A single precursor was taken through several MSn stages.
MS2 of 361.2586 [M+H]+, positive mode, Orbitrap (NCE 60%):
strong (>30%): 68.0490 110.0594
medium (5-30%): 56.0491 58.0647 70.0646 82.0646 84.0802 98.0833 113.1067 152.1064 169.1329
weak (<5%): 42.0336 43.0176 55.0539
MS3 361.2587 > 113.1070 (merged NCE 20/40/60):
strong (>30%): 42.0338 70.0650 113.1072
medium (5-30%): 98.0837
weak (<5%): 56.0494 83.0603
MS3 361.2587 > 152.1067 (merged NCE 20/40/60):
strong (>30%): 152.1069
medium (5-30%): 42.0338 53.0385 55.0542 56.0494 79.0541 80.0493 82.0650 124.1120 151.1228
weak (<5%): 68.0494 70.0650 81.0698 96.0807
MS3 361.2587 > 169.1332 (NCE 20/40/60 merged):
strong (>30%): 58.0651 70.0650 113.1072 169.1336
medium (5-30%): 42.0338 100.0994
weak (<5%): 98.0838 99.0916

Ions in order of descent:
C20H33N4O2+ -(C14H20N2O2)-> C6H13N2+
C20H33N4O2+ -(C11H19N3O)-> C9H14NO+
C20H33N4O2+ -(C11H16N2O)-> C9H17N2O+
FORMULA	C20H32N4O2
SMILES	Cc1noc(C)c1CN1CCC(OCC#CCN2CCN(C)CC2)CC1
